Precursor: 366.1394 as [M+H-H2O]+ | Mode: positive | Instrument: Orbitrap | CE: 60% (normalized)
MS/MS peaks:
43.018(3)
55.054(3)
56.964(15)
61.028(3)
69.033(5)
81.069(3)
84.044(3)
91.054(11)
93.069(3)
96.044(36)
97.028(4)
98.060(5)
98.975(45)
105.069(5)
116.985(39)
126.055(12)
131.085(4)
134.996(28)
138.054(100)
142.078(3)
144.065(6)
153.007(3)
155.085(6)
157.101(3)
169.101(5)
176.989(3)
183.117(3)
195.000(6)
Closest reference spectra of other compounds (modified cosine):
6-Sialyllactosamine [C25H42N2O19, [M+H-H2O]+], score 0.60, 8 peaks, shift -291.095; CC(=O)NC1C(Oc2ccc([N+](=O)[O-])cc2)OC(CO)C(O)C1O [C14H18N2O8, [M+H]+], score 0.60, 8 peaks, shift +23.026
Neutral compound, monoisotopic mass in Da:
383.1428
Possible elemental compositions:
C16H22FN5O3S (-0.1 ppm), C14H25NO11 (-0.2 ppm), C12H25ClF3N3O5 (-2.1 ppm), C15H21N5O7 (-3.7 ppm), C18H23ClFN3O3 (+3.9 ppm); 48 CHNOPSFCl formulas within 5 ppm
What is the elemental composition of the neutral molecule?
C14H25NO11
Likely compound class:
Organic oxygen compounds / Organooxygen compounds
Common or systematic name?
N-acetyllactosamine
Annotation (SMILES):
CC(=O)NC1C(O)OC(CO)C(OC2OC(CO)C(O)C(O)C2O)C1O
